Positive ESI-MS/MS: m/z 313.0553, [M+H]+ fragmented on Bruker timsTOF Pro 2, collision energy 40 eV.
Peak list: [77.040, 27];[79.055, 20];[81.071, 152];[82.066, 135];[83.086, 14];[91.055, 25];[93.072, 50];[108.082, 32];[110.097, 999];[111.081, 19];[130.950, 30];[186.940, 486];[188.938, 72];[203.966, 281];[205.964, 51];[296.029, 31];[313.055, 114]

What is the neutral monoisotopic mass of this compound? 312.0473. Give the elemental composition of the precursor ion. C13H18BrN2O2+. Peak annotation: 203.966 C6H7BrNO2+; 186.940 C6H4BrO2+; 110.097 C7H12N+; 82.066 C5H8N+; 81.071 C6H9+. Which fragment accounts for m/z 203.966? C6H7BrNO2+. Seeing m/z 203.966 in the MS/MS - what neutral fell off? C7H11N. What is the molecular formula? C13H17BrN2O2. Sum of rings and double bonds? 6. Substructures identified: amide; secondary amine; pyrrolidine; furan; aryl bromide. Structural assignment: Cc1cc(C(=O)NC23CCCC2NCC3)oc1Br.
